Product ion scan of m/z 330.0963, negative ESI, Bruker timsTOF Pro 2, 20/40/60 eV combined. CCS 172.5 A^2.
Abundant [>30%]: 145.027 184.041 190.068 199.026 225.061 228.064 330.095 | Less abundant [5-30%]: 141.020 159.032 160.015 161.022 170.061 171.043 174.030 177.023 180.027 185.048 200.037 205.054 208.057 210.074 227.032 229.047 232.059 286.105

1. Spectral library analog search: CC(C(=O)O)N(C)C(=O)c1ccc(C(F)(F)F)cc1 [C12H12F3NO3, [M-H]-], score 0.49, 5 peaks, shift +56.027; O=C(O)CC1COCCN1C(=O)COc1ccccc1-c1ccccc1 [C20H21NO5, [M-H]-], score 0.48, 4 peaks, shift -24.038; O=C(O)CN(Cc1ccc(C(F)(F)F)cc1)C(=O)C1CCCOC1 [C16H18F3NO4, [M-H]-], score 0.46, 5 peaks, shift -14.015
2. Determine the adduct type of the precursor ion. [M-H]-
3. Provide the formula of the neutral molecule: C15H16F3NO4
4. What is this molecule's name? 2-{N-ethyl-1-[2-(prop-2-en-1-yloxy)-5-(trifluoromethyl)phenyl]formamido}acetic acid
5. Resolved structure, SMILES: FC(F)(F)c1ccc(OCC=C)c(C(=O)N(CC)CC(=O)O)c1
